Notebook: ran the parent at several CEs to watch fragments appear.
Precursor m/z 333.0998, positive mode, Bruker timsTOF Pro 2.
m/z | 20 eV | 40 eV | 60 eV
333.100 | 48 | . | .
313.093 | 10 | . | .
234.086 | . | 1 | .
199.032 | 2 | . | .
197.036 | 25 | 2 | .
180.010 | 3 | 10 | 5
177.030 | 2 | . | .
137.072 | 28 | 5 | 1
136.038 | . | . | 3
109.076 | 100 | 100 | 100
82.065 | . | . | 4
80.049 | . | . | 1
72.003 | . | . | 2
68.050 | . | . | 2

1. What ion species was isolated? [M+H]+
2. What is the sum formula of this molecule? C13H15F3N4OS
3. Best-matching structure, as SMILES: Cc1csc(C(NC(=O)Cc2cnn(C)c2C)C(F)(F)F)n1
